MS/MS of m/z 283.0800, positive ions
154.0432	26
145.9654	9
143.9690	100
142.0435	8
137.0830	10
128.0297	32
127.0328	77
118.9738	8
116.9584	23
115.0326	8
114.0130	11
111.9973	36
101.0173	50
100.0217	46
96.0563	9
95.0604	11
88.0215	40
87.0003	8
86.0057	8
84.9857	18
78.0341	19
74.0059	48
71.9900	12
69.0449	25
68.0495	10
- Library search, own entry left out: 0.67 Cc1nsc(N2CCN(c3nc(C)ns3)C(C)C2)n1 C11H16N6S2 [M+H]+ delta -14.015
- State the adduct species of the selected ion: [M+H]+
- neutral_monoisotopic_mass: 282.0721
- Possible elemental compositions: C10H14N6S2 (+2.1 ppm), C8H16FN4O2PS (+4.1 ppm), C9H18N2O4S2 (+6.8 ppm); 40 CHNOPSFCl formulas within 10 ppm
- Give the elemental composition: C10H14N6S2
- Which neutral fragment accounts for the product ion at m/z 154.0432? C4H7N3S
- What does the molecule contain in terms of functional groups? piperazine
- What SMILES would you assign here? CCc1nsc(N2CCN(c3ncns3)CC2)n1
- MS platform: Bruker timsTOF Pro 2
- CE: 60 eV
- CCS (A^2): 164.0
